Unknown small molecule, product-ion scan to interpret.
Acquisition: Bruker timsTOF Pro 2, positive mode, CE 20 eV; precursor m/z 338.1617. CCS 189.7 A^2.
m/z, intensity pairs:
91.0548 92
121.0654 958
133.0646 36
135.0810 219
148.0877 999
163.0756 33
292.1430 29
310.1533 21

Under [M+H]+, neutral M equals 338.1617 - 1.0073 = 337.1544 Da.
Of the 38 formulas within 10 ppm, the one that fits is C18H19N5O2 (+1.6 ppm, RDBE 12).
Interpreting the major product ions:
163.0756 C10H11O2+, loss of C8H9N5
135.0810 C9H11O+, loss of C9H9N5O
133.0646 C9H9O+, loss of C9H11N5O
121.0654 C8H9O+, loss of C10H11N5O
91.0548 C7H7+, loss of C11H13N5O2; benzyl/tropylium
With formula C18H19N5O2, the structure that explains the spectrum is c1ccc(OC)c(CCC(=O)Nc2ccc(C)c(-n3cnnn3)c2)c1.
